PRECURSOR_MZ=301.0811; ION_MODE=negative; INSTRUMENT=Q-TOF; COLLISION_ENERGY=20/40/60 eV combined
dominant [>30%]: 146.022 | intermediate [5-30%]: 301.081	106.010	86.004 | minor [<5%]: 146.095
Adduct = [M-H]-
Precursor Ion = C13H12F3N2O3-
Fragments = 146.022 C6H3F3N-, 106.010 C6HFN-
Formula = C13H13F3N2O3
Rdbe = 7
Groups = amide, benzene ring, aryl fluoride
Smiles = O1CCC(NC(=O)C(=O)Nc2cc(F)c(F)c(F)c2)CC1
Name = N'-(oxan-4-yl)-N-(3,4,5-trifluorophenyl)ethanediamide
